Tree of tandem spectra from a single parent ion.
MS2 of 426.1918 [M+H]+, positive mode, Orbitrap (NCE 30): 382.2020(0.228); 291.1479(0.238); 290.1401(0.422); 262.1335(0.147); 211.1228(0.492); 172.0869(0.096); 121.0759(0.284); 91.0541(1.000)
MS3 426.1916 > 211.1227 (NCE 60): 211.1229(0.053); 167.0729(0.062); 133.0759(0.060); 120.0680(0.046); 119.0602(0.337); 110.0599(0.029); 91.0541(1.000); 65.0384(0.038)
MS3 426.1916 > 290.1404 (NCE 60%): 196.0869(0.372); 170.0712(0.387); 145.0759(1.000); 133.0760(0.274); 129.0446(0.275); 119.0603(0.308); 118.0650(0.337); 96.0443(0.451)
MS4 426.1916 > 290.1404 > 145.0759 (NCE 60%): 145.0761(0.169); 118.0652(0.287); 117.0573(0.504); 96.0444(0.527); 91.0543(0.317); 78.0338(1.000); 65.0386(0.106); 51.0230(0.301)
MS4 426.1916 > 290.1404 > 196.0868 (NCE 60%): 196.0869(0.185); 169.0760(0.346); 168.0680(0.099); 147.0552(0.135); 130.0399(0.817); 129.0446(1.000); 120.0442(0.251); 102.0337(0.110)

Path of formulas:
C25H24N5O2+ -(C8H8O2)-> C17H16N5+ -(C8H7N3)-> C9H9N2+
C25H24N5O2+ -(C8H8O2)-> C17H16N5+ -(C5H6N2)-> C12H10N3+
Formula: C25H23N5O2
Enter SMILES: O=C(OCc1ccccc1)c1nc2ccccc2nc1N1CCN(c2ccccn2)CC1
Name: BENZYL 3-[4-(PYRIDIN-2-YL)PIPERAZIN-1-YL]QUINOXALINE-2-CARBOXYLATE
